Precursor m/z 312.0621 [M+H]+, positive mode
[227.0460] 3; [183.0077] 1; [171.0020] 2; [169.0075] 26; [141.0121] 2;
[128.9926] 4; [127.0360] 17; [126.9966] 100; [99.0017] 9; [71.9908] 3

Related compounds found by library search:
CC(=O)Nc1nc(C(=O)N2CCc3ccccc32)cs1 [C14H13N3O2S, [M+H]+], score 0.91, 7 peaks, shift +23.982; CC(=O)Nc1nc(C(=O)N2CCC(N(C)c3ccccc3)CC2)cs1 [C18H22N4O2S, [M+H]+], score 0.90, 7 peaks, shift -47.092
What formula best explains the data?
C13H11F2N3O2S
Which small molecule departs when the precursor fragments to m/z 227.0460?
C3H3NO2
Functional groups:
amide; benzene ring; thiazole; aryl fluoride
Compound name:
N-[(3,5-difluorophenyl)methyl]-2-acetamido-1,3-thiazole-4-carboxamide
Compound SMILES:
CC(=O)Nc1nc(C(=O)NCc2cc(F)cc(F)c2)cs1
Which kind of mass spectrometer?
Bruker timsTOF Pro 2
CE:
40 eV
CCS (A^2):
173.0
